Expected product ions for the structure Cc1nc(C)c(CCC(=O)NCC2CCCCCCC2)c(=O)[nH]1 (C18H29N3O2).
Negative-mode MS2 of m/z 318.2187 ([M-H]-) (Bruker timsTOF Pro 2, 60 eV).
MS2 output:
mass, Int.
123.0567, 20
135.0564, 85
136.0643, 70
149.0724, 100
162.0433, 44
174.0668, 12
175.0514, 7
177.0663, 12
CCS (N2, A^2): 181.1
